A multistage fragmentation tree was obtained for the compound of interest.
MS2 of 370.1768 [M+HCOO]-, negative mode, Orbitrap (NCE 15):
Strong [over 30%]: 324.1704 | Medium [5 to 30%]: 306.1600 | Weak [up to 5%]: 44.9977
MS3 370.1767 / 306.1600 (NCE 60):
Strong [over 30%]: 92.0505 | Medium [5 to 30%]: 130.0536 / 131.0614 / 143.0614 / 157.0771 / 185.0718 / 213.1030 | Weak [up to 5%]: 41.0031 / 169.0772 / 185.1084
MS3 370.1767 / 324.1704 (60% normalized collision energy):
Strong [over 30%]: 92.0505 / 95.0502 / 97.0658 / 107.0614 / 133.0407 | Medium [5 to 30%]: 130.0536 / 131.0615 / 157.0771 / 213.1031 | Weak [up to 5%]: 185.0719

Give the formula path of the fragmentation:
C20H24N3O4-, minus CH4O3 gives C19H20N3O-
C20H24N3O4-, minus CH2O2 gives C19H22N3O2-
Question: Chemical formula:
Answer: C19H23N3O2
Question: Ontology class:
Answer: Benzenoids > Benzene and substituted derivatives > Anilides
Question: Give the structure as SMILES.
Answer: C(CCCCC(=O)Nc1ccccc1)C(=O)Nc1ccccc1N
